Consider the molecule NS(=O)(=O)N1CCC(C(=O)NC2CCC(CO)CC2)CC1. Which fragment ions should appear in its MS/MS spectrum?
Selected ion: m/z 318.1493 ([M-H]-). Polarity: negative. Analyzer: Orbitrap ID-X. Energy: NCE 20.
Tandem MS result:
strong (>30%): 318.1487 [C13H24N3O4S-]
medium (5-30%): 77.9650 [NO2S-] 239.1757 [C13H23N2O2-]
